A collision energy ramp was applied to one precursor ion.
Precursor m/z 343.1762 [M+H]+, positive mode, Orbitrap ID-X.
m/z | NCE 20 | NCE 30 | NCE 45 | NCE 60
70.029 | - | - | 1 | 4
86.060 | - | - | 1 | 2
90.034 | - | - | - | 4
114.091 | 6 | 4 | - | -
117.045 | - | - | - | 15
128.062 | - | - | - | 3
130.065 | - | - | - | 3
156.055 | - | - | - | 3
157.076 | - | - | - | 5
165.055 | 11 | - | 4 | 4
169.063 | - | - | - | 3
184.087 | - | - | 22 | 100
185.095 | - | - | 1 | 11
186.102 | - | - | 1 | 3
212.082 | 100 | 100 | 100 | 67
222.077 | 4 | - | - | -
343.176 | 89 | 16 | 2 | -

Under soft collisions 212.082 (C12H10N3O+) leads; under hard collisions 184.087 (C11H10N3+) leads.
{"formula": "C18H22N4O3", "smiles": "O=C(c1ccc(-c2n[nH]c(C3CC3)n2)cc1)N1CCOCC1CCO"}
